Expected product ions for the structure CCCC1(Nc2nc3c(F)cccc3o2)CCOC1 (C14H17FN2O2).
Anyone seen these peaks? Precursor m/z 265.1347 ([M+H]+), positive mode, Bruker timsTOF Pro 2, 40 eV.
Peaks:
BEGIN PEAKS
(83.0304, 5)
(106.0297, 6)
(111.0250, 6)
(133.0405, 4)
(153.0465, 100) [C7H6FN2O+]
END PEAKS
Collision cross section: 157.0
